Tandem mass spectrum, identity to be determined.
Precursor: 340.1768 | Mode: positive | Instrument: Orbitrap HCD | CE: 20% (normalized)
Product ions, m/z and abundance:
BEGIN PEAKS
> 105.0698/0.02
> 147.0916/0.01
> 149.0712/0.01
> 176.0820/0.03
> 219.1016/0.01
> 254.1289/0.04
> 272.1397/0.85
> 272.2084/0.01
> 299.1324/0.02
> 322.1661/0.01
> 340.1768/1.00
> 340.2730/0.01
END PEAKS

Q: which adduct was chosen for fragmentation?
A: [M+H]+
Q: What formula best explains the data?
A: C18H21N5O2
Q: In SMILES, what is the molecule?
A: N(c1ncnc2c(OC)cccc12)C1CC(Cn2ccnc2)CC1O
